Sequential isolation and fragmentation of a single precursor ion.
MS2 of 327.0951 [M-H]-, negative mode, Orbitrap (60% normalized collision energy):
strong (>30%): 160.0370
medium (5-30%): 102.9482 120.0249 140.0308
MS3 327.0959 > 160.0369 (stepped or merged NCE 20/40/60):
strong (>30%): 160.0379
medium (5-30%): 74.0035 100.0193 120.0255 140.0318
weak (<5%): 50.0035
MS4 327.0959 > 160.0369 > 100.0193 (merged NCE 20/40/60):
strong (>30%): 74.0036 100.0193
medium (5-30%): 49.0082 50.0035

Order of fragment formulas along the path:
C15H14F3N2O3- -(C8H9NO3)-> C7H5F3N- -(F3H3)-> C7H2N-
Question: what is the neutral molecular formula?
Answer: C15H15F3N2O3
Question: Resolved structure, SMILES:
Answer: COC(CNC(=O)Nc1ccccc1C(F)(F)F)c1ccco1
